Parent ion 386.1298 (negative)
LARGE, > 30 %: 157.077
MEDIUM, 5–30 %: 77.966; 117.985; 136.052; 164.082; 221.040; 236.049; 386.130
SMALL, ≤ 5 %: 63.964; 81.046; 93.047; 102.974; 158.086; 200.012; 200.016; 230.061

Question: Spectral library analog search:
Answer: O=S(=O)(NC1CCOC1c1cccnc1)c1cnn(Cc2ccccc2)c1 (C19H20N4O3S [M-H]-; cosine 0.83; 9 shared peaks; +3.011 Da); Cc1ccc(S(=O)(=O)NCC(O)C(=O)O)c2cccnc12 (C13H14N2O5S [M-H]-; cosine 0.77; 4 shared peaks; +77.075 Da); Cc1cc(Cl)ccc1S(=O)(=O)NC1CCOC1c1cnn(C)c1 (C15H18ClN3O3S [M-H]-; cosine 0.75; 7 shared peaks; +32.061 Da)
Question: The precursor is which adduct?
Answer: [M-H]-
Question: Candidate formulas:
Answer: C18H21N5O3S (+1.5 ppm), C8H22ClF4N9S (+7.0 ppm), C15H31Cl2N3S2 (+8.9 ppm), C23H21N3OS (-8.9 ppm), C13H19ClFN9O2 (+9.4 ppm); 111 CHNOPSFCl formulas within 10 ppm
Question: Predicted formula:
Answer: C18H21N5O3S
Question: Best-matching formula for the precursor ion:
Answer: C18H20N5O3S-
Question: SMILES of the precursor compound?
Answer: Cn1cc(C2OCCC2NS(=O)(=O)c2cnn(Cc3ccccc3)c2)cn1
Question: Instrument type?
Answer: Bruker timsTOF Pro 2
Question: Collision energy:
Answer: 40 eV
Question: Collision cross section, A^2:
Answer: 190.5
